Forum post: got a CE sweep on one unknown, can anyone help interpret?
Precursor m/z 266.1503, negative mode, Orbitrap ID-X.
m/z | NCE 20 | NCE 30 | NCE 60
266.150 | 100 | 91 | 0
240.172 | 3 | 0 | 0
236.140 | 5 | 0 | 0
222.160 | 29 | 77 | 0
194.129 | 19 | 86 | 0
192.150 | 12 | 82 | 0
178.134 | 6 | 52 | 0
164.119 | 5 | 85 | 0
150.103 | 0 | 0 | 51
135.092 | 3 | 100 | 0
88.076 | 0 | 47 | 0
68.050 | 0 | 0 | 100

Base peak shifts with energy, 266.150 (C13H20N3O3-) first, then 68.050 (C4H6N-) at the top of the ramp.
{"adduct": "[M-H]-", "formula": "C13H21N3O3", "smiles": "CCN(CCO)c1cc(C(C)(C)C)nc(C(=O)O)n1"}
